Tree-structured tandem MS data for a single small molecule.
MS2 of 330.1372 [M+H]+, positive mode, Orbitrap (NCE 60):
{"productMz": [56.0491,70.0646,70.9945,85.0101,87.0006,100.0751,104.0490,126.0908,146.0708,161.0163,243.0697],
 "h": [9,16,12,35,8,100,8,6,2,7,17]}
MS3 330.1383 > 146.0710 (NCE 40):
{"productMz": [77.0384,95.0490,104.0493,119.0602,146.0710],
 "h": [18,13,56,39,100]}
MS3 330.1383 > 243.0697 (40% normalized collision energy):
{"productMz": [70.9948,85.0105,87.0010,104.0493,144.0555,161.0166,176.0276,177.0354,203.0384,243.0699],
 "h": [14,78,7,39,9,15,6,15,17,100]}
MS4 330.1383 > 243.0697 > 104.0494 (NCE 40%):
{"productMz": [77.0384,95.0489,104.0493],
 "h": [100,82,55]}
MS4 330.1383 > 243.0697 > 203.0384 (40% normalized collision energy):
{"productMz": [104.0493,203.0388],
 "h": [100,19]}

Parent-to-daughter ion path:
C16H20N5OS+ -(C4H9NO)-> C12H11N4S+ -(C3H4)-> C9H7N4S+
Formula:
C16H19N5OS
2D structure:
C1COCCN1CCCc1nn2c(-c3ccccc3)nnc2s1
